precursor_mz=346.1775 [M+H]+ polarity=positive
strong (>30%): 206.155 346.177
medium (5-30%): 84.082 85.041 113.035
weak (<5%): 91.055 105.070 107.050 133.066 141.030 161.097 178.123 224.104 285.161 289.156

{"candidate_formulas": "C10H25ClFN7O3 (+3.1 ppm), C18H23N3O4 (+4.0 ppm), C13H21F2N7O2 (-6.5 ppm), C12H28FN3O5S (-9.1 ppm); 48 CHNOPSFCl formulas within 10 ppm", "formula": "C18H23N3O4", "fragments": "206.155 C13H20NO+, 161.097 C11H13O+, 113.035 C4H5N2O2+, 85.041 C3H5N2O+, 84.082 C5H10N+", "diagnostic_ions": "84.082 = tetrahydropyridinium (piperidine type)", "smiles": "CCOc1ccccc1C1CCN(C(=O)CN2C(=O)CNC2=O)CC1", "name": "3-{2-[4-(2-ethoxyphenyl)piperidin-1-yl]-2-oxoethyl}imidazolidine-2,4-dione", "instrument": "Bruker timsTOF Pro 2", "collision_energy": "stepped 20/40/60 eV", "ccs": "270.5"}
